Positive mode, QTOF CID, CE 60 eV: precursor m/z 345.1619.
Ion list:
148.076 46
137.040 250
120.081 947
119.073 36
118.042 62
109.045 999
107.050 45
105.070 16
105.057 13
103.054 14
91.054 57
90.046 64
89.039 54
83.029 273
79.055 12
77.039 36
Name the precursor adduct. [M+H]+. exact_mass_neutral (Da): 344.1536. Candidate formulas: C19H21FN2O3 (+2.9 ppm), C12H24N8S2 (-5.6 ppm), C14H24N4O4S (+8.1 ppm), C12H26F2N4OS2 (+8.8 ppm); 62 CHNOPSFCl formulas within 10 ppm. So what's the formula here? C19H21FN2O3. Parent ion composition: C19H22FN2O3+. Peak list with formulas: 137.040 C8H6FO+; 120.081 C8H10N+; 118.042 C8H6O+; 109.045 C7H6F+; 91.054 C7H7+; 90.046 C7H6+; 89.039 C7H5+; 83.029 C5H4F+. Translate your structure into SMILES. CNC(=O)c1ccc(CN(C)Cc2cc(F)cc3c2OCOC3)cc1.
